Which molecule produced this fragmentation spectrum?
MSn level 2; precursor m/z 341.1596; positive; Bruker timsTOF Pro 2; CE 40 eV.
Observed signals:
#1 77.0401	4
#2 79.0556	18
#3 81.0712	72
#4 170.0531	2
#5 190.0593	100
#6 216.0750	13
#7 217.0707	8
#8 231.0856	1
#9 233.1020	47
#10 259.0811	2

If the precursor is [M+H]+, then M = 341.1596 - 1.0073 = 340.1523 Da.
Taking C16H19F3N4O from the 49 candidates at 10 ppm (+3.6 ppm error, RDBE 8).
Assign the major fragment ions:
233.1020 C9H12F3N4+, loss of C7H8O
217.0707 C8H8F3N4+, loss of C8H12O
216.0750 C9H9F3N3+, loss of C7H11NO
190.0593 C7H7F3N3+, loss of C9H13NO
81.0712 C6H9+, loss of C10H11F3N4O
Bond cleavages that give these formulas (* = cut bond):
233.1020 *N1CCN(c2nccc(C(F)(F)F)n2)CC1
216.0750 *CCN(CC*)c1nccc(C(F)(F)F)n1
81.0712 *C1CC=CCC1
Compound: O=C(C1CC=CCC1)N1CCN(c2nccc(C(F)(F)F)n2)CC1; Formula: C16H19F3N4O
